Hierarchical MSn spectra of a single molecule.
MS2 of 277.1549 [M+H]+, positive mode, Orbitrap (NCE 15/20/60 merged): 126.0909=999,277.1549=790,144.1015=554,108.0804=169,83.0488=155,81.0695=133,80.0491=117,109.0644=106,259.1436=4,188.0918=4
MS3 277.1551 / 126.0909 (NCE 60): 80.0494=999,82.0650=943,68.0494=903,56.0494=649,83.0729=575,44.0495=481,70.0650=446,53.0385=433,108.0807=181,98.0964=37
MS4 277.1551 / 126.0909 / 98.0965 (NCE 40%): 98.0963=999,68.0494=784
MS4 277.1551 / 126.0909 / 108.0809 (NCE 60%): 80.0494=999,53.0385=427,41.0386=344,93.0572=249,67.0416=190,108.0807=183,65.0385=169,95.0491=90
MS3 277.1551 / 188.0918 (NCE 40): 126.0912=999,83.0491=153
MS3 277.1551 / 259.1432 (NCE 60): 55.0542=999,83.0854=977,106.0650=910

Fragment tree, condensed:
C15H21N2O3+, minus C8H9NO2 gives C7H12NO+, minus CO gives C6H12N+
C15H21N2O3+, minus C8H9NO2 gives C7H12NO+, minus H2O gives C7H10N+
C15H21N2O3+, minus H2O gives C15H19N2O2+
{"formula": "C15H20N2O3", "smiles": "Cc1cccc(NC(=O)N2CCCC(CC(=O)O)C2)c1"}
